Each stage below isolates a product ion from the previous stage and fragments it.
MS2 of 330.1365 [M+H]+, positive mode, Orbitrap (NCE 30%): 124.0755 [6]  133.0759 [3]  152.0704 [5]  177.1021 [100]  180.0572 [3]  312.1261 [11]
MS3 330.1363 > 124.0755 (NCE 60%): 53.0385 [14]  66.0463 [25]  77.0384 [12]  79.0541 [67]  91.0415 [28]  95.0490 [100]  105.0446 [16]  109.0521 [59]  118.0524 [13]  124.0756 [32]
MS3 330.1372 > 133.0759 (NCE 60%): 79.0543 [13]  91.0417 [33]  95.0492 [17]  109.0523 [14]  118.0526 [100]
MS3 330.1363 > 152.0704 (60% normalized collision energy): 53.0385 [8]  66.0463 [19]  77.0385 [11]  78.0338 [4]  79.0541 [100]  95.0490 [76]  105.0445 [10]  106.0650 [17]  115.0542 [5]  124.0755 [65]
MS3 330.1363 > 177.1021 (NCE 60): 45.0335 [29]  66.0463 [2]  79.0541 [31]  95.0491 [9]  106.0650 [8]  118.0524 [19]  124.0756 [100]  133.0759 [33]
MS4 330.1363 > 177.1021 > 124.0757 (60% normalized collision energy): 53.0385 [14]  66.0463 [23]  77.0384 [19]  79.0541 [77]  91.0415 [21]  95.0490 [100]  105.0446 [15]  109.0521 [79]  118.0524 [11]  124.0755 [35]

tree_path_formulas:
C18H21ClN3O+ -(C10H12ClNO)-> C8H9N2+
C18H21ClN3O+ -(C8H8ClN)-> C10H13N2O+ -(C3H3N)-> C7H10NO+
Q: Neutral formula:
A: C18H20ClN3O
Q: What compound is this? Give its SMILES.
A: CCc1ccnc(C(=O)N2CCNC(c3ccc(Cl)cc3)C2)c1
